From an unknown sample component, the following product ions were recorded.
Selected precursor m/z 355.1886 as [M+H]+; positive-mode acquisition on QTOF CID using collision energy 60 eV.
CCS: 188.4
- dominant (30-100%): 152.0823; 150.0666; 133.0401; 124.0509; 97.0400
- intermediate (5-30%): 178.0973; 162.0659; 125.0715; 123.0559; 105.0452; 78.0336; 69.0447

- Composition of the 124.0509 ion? C5H6N3O+
- Which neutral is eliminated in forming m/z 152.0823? C11H13N3O
- What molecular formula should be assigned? C18H22N6O2
- Anyone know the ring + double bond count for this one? 11
- What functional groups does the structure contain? amide; aniline nitrogen; nitrile; piperidine
- Identify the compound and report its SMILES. C1(NC(=O)c2cc(C#N)cn2C)CCN(c2nccn(CC)c2=O)CC1
